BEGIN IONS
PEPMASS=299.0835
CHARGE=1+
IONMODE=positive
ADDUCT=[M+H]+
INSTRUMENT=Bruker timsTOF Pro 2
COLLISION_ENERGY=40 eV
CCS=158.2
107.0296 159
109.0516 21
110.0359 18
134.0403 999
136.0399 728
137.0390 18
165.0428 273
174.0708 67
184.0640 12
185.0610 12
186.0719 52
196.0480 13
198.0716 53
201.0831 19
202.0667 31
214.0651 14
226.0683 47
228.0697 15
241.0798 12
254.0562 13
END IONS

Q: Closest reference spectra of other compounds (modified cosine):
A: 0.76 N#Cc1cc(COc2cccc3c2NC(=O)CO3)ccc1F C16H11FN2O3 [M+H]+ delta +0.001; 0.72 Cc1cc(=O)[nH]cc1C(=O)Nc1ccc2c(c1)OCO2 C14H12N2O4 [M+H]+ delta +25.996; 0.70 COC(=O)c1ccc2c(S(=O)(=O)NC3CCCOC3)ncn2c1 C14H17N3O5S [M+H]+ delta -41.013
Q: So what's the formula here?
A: C16H11FN2O3
Q: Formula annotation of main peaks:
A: 226.0683 C14H9FNO+; 198.0716 C13H9FN+; 186.0719 C12H9FN+; 134.0403 C8H5FN+; 107.0296 C7H4F+
Q: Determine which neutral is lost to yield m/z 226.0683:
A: C2H3NO2
Q: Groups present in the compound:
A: lactam, nitrile, benzene ring, aryl fluoride
Q: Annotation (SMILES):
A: N#Cc1ccc(F)cc1COc1cccc2c1NC(=O)CO2
